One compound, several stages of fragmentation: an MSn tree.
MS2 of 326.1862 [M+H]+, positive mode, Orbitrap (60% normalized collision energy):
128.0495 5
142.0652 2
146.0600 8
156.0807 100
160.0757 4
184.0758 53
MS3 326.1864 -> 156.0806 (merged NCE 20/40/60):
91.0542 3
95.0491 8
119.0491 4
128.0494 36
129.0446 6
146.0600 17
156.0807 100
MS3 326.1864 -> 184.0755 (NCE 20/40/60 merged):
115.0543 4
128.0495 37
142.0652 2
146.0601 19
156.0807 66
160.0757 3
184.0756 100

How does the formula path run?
C19H24N3O2+ -(C8H14N2O2)-> C11H10N+
C19H24N3O2+ -(C7H14N2O)-> C12H10NO+
Question: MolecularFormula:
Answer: C19H23N3O2
Question: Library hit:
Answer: N-methyl-1-[3-(quinolin-2-yl)propanoyl]piperidine-4-carboxamide
Question: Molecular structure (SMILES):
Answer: C(Cc1ccc2ccccc2n1)C(=O)N1CCC(C(=O)NC)CC1
